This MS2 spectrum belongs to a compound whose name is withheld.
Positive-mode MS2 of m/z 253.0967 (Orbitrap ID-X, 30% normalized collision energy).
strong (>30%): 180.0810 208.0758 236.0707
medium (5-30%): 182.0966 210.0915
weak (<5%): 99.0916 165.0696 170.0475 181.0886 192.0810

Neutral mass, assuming [M+H]+: 253.0967 - 1.0073 = 252.0894 Da.
10 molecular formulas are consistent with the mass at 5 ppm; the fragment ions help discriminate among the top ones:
C15H12N2O2 -1.8 ppm, 100%
C6H14FN6O2P -2.2 ppm, 99%
C7H14ClFN6O -2.9 ppm, 77%
The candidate C15H12N2O2 wins on explained fragment intensity; error -1.8 ppm, RDBE 11.
Fragment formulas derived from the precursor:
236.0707 C15H10NO2+, loss of ammonia (H3N)
210.0915 C14H12NO+, loss of isocyanic acid (CHNO)
208.0758 C14H10NO+, loss of formamide (or NH3 + CO) (CH3NO)
182.0966 C13H12N+, loss of C2HNO2
180.0810 C13H10N+, loss of C2H3NO2
Matched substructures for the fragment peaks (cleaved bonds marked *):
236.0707 *C(=O)N1c2ccccc2CC(=O)c2ccccc21
210.0915 *N1c2ccccc2CC(=O)c2ccccc21
208.0758 *N1c2ccccc2CC(=O)c2ccccc21
Answer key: Oxcarbazepine (C15H12N2O2); SMILES NC(=O)N1c2ccccc2CC(=O)c2ccccc21
